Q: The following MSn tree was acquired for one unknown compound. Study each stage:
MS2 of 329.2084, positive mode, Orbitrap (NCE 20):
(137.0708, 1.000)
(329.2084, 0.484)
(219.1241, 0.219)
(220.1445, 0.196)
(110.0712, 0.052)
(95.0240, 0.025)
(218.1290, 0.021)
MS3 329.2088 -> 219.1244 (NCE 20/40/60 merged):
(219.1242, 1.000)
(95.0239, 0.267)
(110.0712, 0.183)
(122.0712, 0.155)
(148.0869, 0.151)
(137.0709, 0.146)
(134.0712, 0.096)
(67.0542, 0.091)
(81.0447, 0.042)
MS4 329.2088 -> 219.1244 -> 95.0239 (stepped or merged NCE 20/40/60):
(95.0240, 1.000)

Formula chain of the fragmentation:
C17H25N6O+ -(C6H10N2)-> C11H15N4O+ -(C7H12N2)-> C4H3N2O+
{"adduct": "[M+H]+", "formula": "C17H24N6O", "smiles": "c1c(C(=O)N2CCC(N(C)c3cccnn3)CC2)cnn1C(C)C"}
